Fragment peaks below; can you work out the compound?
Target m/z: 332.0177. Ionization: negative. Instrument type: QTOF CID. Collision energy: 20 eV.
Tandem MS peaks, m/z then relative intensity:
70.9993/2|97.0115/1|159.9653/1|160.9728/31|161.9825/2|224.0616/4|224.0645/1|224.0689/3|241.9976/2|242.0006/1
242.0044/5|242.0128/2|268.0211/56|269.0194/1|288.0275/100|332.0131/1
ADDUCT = [M-H]-
PRECURSOR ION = C11H11FN3O4S2-
FRAGMENTS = 288.0275 C10H11FN3O2S2-, 268.0211 C10H10N3O2S2-, 160.9728 C5H5O2S2-
NEUTRAL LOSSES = CO2 (carbon dioxide) to 288.0275
FORMULA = C11H12FN3O4S2
RDBE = 7
GROUPS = carboxylic acid; aniline nitrogen; sulfonamide; thiophene; pyrazole
SMILES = Cc1cc(S(=O)(=O)Nc2cnn(CCF)c2)sc1C(=O)O
